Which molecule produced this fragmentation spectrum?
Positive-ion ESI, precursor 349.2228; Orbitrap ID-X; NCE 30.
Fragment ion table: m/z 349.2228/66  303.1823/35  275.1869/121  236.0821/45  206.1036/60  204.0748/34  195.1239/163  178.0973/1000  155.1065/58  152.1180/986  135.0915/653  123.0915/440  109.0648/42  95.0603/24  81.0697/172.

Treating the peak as [M+H]+ leaves a neutral of 349.2228 - 1.0073 = 348.2155 Da.
There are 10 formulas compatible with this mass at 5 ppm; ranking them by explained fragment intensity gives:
C18H28N4O3 -1.8 ppm, 96%
C12H29N8O2P +1.2 ppm, 71%
C11H25FN10O2 +2.7 ppm, 67%
Best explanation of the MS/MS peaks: C18H28N4O3 (-1.8 ppm, RDBE 7).
Fragment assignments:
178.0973 C9H12N3O+, loss of C9H17NO2
152.1180 C8H14N3+, loss of C10H15NO3
135.0915 C8H11N2+, loss of C10H18N2O3
123.0915 C7H11N2+, loss of C11H18N2O3
81.0697 C6H9+, loss of C12H20N4O3
Fragment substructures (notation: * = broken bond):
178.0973 *C(=O)N1CCC(c2cnn(C)c2)C1
152.1180 *N1CCC(c2cnn(C)c2)C1
135.0915 *CCC(C*)c1cnn(C)c1
81.0697 *C1CCC(*)CC1
The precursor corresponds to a C18H28N4O3 species with structure CCOC(=O)C1CCC(NC(=O)N2CCC(c3cnn(C)c3)C2)CC1.
Can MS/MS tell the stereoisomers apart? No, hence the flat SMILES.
